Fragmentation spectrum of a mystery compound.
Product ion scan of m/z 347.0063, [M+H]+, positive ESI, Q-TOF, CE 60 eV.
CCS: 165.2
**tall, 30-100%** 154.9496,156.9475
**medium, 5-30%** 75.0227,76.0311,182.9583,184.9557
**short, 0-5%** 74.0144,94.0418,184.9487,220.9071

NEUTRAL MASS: 345.9987
PRECURSOR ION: C12H16BrN2O3S+
FRAGMENTS: 154.9496 C6H4Br+, 94.0418 C6H6O+, 76.0311 C6H4+, 75.0227 C6H3+, 74.0144 C6H2+
FORMULA: C12H15BrN2O3S
RDBE: 6
GROUPS: amide; sulfonamide; benzene ring; aryl bromide
SMILES: O=C(CCNS(=O)(=O)c1ccccc1Br)NC1CC1
